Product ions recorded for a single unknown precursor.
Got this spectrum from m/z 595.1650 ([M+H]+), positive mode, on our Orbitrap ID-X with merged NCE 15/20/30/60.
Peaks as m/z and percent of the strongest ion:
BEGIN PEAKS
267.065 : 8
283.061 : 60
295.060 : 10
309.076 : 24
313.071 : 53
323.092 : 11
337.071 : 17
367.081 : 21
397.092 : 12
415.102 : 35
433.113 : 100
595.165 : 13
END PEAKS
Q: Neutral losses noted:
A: C6H10O5 (an anhydrohexose) to 433.113
Q: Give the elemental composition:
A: C27H30O15
Q: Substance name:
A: Meloside A
Q: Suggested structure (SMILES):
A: O=c1cc(-c2ccc(O)cc2)oc2cc(O)c(C3OC(CO)C(O)C(O)C3OC3OC(CO)C(O)C(O)C3O)c(O)c12
